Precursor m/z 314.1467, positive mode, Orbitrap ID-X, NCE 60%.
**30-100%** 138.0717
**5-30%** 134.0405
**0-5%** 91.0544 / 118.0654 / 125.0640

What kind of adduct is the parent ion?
[M+H]+
Elemental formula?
C18H17F2N3
MS2 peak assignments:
138.0717 C8H9FN+; 134.0405 C8H5FN+
Connectivity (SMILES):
N#Cc1ccc(CN2CCN(c3ccccc3F)CC2)c(F)c1
